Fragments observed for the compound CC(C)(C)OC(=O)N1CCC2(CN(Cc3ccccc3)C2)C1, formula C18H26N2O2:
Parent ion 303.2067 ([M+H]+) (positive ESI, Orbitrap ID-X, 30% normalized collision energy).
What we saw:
- intense, over 30%: 247.1439 91.0540
- moderate, 5 to 30%: 203.1542 120.0805
- faint, up to 5%: 96.0805
